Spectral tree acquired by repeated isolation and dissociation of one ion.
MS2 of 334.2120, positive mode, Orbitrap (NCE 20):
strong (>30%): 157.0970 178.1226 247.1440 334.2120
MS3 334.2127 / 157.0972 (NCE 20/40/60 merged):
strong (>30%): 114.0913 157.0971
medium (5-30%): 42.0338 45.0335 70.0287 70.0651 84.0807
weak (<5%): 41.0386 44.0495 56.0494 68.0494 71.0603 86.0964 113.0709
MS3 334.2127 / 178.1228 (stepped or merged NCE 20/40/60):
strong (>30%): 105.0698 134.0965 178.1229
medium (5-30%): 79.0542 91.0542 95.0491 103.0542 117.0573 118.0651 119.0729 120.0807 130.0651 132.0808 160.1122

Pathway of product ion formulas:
C18H28N3O3+, minus C11H15NO gives C7H13N2O2+
C18H28N3O3+, minus C7H12N2O2 gives C11H16NO+
adduct: [M+H]+
formula: C18H27N3O3
smiles: O=C(NCCN1CCOCC1)N1CCCOC(c2ccccc2)C1
